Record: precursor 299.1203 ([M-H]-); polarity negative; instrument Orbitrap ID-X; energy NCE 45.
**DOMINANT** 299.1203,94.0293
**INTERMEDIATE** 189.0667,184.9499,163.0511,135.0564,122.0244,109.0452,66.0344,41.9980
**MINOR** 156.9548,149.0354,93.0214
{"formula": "C17H17FN2O2", "smiles": "c1(=O)cc(C(=O)N2CCC(Cc3ccc(F)cc3)C2)cc[nH]1"}
